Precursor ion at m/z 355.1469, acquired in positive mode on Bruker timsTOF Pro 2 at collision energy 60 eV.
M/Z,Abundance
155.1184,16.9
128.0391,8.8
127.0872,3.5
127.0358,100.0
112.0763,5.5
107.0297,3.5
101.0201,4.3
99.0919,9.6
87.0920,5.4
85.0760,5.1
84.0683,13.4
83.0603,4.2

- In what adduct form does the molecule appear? [M+H]+
- Anyone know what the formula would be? C17H20F2N2O4
- Write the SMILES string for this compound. O=C(Cc1cc(F)ccc1F)N1CCN(C2(C(=O)O)CCOC2)CC1
